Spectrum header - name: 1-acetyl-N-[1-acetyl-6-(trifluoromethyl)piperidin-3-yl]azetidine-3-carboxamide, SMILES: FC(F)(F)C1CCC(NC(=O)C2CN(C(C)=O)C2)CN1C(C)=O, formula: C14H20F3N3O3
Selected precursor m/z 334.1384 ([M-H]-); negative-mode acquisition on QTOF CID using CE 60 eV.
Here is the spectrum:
68.995 = 93 "CF3-" / 98.061 = 25 "C5H8NO-" / 99.056 = 81 "C4H7N2O-" / 125.072 = 36 "C6H9N2O-" / 151.087 = 52 "C8H11N2O-" / 180.115 = 100 "C9H14N3O-" / 210.104 = 17 / 250.116 = 19.
Collision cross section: 187.8
